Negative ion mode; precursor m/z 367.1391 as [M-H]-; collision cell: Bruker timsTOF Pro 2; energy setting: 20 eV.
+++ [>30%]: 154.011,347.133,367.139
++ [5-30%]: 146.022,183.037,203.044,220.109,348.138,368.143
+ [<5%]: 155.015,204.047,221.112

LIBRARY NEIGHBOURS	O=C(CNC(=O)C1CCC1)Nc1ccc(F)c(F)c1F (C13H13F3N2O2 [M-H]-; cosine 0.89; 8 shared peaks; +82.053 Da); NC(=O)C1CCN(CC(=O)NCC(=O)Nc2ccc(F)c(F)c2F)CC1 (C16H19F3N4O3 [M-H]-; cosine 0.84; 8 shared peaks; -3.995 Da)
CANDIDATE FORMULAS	C17H19F3N4O2 (+1.0 ppm), C19H25FO4S (+1.7 ppm), C14H29ClN4OS2 (-2.1 ppm), C20H26F2S2 (+5.4 ppm); 86 CHNOPSFCl formulas within 10 ppm
FORMULA	C17H19F3N4O2
FRAGMENTS	347.133 C17H17F2N4O2-; 220.109 C11H14N3O2-; 203.044 C8H6F3N2O-; 183.037 C8H5F2N2O-; 154.011 C7H2F2NO-; 146.022 C6H3F3N-
NEUTRAL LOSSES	FH (hydrogen fluoride) to 347.133
SMILES	Cc1nn(C)c(C)c1CCC(=O)NCC(=O)Nc1ccc(F)c(F)c1F
